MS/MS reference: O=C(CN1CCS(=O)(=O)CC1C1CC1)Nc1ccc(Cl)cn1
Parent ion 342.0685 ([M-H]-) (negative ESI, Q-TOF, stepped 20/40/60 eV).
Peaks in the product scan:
184.0285 (100, C7H7ClN3O-), 127.0066 (68, C5H4ClN2-), 342.0692 (60, C14H17ClN3O3S-), 250.0762 (16, C12H13ClN3O-), 210.0445 (15, C9H9ClN3O-), 278.1074 (6, C14H17ClN3O-), 214.0544 (5, C9H12NO3S-), 78.9865 (4, CH3O2S-), 236.0602 (4, C11H11ClN3O-)
